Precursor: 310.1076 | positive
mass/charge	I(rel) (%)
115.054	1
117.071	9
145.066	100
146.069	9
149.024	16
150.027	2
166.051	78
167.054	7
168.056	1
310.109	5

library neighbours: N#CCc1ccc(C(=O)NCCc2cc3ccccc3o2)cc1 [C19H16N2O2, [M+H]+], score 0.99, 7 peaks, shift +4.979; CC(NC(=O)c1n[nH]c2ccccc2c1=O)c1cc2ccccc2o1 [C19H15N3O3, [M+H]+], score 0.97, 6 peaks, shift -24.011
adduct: [M+H]+
candidate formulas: C18H15NO4 (+0.7 ppm), C10H16F5NO4 (+1.2 ppm), C7H18ClF2N5O4 (-3.9 ppm), C10H20Cl2F3N3 (+5.5 ppm); 47 CHNOPSFCl formulas within 10 ppm
formula: C18H15NO4
fragments: 166.051 C8H8NO3+, 149.024 C8H5O3+, 145.066 C10H9O+, 117.071 C9H9+
smiles: O=C(O)c1ccc(C(=O)NCCc2cc3ccccc3o2)cc1
name: 4-{[2-(1-benzofuran-2-yl)ethyl]carbamoyl}benzoic acid
instrument: Bruker timsTOF Pro 2
collision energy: 20 eV
ccs: 174.8
